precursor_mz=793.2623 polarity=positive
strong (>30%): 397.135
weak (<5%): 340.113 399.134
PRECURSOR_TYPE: [2M+H]+
What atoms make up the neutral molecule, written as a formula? C17H21FN4O4S
Which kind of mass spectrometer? Bruker timsTOF Pro 2
Energy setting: stepped 20/40/60 eV
Collision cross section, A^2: 255.6
